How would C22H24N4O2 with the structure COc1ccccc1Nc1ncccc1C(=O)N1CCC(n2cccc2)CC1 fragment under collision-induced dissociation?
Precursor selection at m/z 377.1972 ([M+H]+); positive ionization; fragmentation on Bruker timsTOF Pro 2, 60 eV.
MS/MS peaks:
155.0611:13 = C10H7N2+; 156.0686:12 = C10H8N2+; 183.0560:7 = C11H7N2O+; 184.0637:100 = C11H8N2O+; 212.0586:94 = C12H8N2O2+; 227.0826:3 = C13H11N2O2+
CCS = 194.2
